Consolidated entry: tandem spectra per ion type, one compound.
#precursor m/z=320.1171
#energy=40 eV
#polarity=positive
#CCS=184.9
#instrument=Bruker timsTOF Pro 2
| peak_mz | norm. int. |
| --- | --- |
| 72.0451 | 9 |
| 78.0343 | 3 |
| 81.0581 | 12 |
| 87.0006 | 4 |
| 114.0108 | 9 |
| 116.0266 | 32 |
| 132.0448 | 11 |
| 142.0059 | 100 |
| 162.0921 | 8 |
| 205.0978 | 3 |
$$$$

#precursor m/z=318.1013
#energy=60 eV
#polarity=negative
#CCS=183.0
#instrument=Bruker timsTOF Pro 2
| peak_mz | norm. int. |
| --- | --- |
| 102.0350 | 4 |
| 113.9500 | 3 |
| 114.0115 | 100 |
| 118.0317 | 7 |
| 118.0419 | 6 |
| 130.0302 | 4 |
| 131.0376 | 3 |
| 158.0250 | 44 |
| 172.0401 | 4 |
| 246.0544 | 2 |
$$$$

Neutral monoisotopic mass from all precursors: 319.1098 from 320.1171 as [M+H]+; 319.1086 from 318.1013 as [M-H]-.
FORMULA	C16H18ClN3O2
FRAGMENTS	from the [M+H]+ precursor, 142.0059 C6H5ClNO+; 132.0448 C8H6NO+; 116.0266 C5H7ClN+; 114.0108 C5H5ClN+; 81.0581 C5H7N+
SMILES	CN(C)C(=O)Cc1ccc(NC(=O)c2cc(Cl)cn2C)cc1
